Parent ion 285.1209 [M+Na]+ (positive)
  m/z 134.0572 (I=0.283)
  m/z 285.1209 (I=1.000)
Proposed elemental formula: C14H18N2O3
Formula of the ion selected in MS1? C14H18N2NaO3+
What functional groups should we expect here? carboxylic acid, urea, benzene ring, piperidine
Predicted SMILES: Cc1cccc(NC(=O)N2CCCC(C(=O)O)C2)c1
Title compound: 1-[(3-methylphenyl)carbamoyl]piperidine-3-carboxylic acid
Instrument: Orbitrap ID-X
Collision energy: 20% (normalized)
